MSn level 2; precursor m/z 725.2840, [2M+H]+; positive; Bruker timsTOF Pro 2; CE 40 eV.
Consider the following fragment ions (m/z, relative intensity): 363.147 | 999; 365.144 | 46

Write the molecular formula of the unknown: C17H19FN4O4. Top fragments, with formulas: 363.147 C17H20FN4O4+. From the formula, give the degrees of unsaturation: 10.
